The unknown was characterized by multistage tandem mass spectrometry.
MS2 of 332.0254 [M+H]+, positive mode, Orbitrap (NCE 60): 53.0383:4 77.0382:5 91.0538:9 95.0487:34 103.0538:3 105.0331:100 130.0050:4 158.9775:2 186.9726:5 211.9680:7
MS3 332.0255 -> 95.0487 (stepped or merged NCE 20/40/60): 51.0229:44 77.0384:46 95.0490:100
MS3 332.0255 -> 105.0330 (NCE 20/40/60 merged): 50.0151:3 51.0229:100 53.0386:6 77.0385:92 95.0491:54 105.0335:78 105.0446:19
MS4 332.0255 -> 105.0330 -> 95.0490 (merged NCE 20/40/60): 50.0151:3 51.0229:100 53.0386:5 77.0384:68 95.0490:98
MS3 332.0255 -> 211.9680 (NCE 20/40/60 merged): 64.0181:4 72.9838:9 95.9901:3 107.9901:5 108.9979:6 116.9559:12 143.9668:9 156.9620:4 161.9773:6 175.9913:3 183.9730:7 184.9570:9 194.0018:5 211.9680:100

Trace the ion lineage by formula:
C15H11ClN3O2S+ -(C8H6ClN3OS)-> C7H5O+
C15H11ClN3O2S+ -(C8H8O)-> C7H3ClN3OS+
Write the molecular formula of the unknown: C15H10ClN3O2S
Which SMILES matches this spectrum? O=C(CSc1nc(=O)n2cc(Cl)ccc2n1)c1ccccc1
